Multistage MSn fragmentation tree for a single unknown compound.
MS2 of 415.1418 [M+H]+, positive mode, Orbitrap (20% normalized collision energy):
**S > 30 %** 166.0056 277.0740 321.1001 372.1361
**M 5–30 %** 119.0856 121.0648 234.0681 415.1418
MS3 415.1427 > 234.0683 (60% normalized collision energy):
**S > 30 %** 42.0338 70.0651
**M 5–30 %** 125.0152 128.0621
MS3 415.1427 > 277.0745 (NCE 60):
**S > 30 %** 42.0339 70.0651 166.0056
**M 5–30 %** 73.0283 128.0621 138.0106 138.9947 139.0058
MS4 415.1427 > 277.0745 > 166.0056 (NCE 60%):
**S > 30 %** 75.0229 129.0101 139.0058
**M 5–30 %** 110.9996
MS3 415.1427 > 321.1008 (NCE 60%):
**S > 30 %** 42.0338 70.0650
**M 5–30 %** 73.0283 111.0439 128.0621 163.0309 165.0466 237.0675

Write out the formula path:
C22H24ClN2O4+ -(C9H11NO3)-> C13H13ClNO+
C22H24ClN2O4+ -(C8H10O2)-> C14H14ClN2O2+ -(C6H9NO)-> C8H5ClNO+
C22H24ClN2O4+ -(C6H6O)-> C16H18ClN2O3+
{"formula": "C22H23ClN2O4", "smiles": "CCN1C(=O)NC(c2ccc(Cl)cc2)C(C(=O)OCCOc2ccccc2)=C1C"}
